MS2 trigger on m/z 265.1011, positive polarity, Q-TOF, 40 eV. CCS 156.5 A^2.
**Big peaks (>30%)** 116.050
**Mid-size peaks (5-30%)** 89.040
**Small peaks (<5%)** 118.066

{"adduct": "[M+H]+", "neutral_mass": "264.0932", "formula": "C13H16N2O2S", "fragments": "118.066 C8H8N+, 116.050 C8H6N+, 89.040 C7H5+", "rdbe": "7", "smiles": "N#Cc1ccccc1CN1CCCS(=O)(=O)CC1", "name": "2-[(1,1-dioxo-1lambda6,4-thiazepan-4-yl)methyl]benzonitrile"}
